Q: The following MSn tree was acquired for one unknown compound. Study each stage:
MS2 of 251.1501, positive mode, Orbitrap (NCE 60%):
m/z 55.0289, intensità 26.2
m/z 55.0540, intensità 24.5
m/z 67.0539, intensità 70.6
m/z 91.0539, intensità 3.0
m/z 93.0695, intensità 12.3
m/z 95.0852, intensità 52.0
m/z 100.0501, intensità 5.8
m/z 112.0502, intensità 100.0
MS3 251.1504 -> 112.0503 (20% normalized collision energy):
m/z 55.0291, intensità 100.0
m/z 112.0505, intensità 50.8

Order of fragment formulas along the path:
C12H19N4O2+ -(C8H13NO)-> C4H6N3O+
adduct: [M+H-H2O]+
formula: C12H20N4O3
smiles: Cn1cnn(CC(=O)NCC2(O)CCCCC2)c1=O
